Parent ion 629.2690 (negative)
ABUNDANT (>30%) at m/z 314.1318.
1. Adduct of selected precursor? [2M-H]-
2. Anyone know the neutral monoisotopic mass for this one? 315.1383
3. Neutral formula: C17H18FN3O2
4. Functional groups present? amide, phenol, benzene ring, pyridine, piperazine, aryl fluoride
5. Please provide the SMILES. Cc1ccc(C(=O)N2CCN(c3ccc(F)cn3)CC2)cc1O
6. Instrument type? Bruker timsTOF Pro 2
7. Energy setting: 20/40/60 eV combined
8. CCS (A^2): 243.9
